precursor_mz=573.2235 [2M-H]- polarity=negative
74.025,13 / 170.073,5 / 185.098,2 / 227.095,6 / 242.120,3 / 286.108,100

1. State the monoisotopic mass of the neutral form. 287.1158
2. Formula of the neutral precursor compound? C16H17NO4
3. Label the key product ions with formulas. 286.108 C16H16NO4-; 242.120 C15H16NO2-; 170.073 C12H10O-; 74.025 C2H4NO2-
4. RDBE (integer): 9
5. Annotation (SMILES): COc1ccc2cc(C(C)C(=O)NCC(=O)O)ccc2c1
6. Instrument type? Bruker timsTOF Pro 2
7. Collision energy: 40 eV
8. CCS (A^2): 233.5
